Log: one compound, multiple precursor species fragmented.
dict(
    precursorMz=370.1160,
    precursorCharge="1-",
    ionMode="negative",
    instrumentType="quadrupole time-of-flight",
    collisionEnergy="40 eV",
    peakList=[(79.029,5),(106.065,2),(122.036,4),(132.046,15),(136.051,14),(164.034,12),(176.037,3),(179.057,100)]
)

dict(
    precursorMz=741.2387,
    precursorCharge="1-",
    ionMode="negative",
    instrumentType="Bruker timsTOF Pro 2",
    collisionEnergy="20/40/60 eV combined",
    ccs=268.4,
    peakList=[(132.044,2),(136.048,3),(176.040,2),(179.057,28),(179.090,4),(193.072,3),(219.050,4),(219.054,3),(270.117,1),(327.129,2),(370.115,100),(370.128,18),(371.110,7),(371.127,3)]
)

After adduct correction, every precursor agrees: 371.1233 from 370.1160 as [M-H]-; 371.1230 from 741.2387 as [2M-H]-.
Write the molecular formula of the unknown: C17H17N5O5. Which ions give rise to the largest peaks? from the [2M-H]- precursor, 370.115 C17H16N5O5-. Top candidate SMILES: Cn1c(=O)c2c(ncn2CC(=O)Nc2ccc(C(=O)O)c(C)c2)n(C)c1=O.
